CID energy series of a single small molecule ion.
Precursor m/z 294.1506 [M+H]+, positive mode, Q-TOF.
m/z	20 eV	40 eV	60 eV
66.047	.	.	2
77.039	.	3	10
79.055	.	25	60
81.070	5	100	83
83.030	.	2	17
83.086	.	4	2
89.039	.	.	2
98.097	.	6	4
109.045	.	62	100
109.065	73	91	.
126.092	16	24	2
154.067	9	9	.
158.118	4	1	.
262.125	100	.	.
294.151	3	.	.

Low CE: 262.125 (C15H17FNO2+) most intense. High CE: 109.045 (C7H6F+) most intense.
1. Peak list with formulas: 262.125 C15H17FNO2+; 126.092 C7H12NO+; 109.065 C7H9O+; 109.045 C7H6F+; 81.070 C6H9+; 79.055 C6H7+; 77.039 C6H5+
2. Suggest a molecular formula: C16H20FNO3
3. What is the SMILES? COC(=O)C1CCCCC1NC(=O)Cc1ccccc1F
